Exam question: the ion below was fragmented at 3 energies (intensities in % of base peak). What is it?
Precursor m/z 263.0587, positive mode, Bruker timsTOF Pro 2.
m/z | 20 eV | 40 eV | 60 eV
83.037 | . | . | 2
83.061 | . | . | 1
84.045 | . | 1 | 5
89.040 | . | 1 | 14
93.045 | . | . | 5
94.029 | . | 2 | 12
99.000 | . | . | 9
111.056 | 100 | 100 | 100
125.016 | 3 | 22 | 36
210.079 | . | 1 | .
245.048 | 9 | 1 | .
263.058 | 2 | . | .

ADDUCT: [M+H]+
FORMULA: C13H11ClN2O2
SMILES: O=C(Cc1cccc(Cl)c1)Nc1c[nH]ccc1=O
NAME: 2-(3-chlorophenyl)-N-(4-hydroxypyridin-3-yl)acetamide
